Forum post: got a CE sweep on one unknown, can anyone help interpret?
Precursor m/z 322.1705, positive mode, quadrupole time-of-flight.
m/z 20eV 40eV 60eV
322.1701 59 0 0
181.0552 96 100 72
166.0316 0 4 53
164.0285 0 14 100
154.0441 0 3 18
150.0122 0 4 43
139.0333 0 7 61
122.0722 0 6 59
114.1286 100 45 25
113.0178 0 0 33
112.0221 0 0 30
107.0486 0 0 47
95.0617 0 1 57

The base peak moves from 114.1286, C7H16N+, at the lowest energy to 164.0285, C7H6N3S+, at the highest.
Q: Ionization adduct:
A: [M+H]+
Q: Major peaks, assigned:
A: 181.0552 C7H9N4S+; 164.0285 C7H6N3S+; 154.0441 C6H8N3S+; 150.0122 C6H4N3S+; 114.1286 C7H16N+; 107.0486 C7H7O+
Q: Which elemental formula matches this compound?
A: C15H23N5OS
Q: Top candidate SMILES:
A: CNC(CC(C)(C)C)C(=O)Nc1nc(-c2cnn(C)c2)cs1
Q: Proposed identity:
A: 4,4-dimethyl-N-[4-(1-methyl-1H-pyrazol-4-yl)-1,3-thiazol-2-yl]-2-(methylamino)pentanamide
